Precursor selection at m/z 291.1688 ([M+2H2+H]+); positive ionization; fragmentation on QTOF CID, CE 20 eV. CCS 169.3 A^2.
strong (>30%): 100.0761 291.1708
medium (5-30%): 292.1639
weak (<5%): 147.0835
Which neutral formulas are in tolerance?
C11H19ClN6O (-2.3 ppm), C13H22ClF3O (-3.2 ppm), C14H17F3N2O (+3.2 ppm), C11H18N4O5 (+8.8 ppm); 30 CHNOPSFCl formulas within 10 ppm
Formula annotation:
C14H17F3N2O
For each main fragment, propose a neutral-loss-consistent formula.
100.0761 C5H10NO+
What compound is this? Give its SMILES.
NC1CCN(C(=O)CCc2ccc(C(F)(F)F)cc2)C1
